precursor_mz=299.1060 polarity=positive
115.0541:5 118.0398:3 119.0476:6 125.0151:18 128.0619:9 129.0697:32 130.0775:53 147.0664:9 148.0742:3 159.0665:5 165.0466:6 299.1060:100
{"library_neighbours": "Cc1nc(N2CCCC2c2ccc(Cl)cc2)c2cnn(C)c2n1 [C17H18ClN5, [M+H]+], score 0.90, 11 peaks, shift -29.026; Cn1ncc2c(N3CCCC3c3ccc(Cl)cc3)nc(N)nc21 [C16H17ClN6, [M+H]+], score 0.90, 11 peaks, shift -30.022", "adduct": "[M+H]+", "neutral_mass": "298.0985", "candidate_formulas": "C16H15ClN4 (+0.7 ppm), C13H16ClFN4O (-3.2 ppm), C10H16F2N2O6 (+3.6 ppm); 19 CHNOPSFCl formulas within 5 ppm", "formula": "C16H15ClN4", "precursor_ion": "C16H16ClN4+", "fragments": "130.0775 C10H10+; 129.0697 C10H9+; 125.0151 C7H6Cl+", "diagnostic_ions": "125.0151 = chlorobenzyl", "smiles": "c1nc(N2CCCC2c2ccc(Cl)cc2)c2cc[nH]c2n1", "instrument": "Orbitrap ID-X, MSn scans merged into one pseudo-MS2", "collision_energy": "stepped or merged NCE 15/20/40/60"}
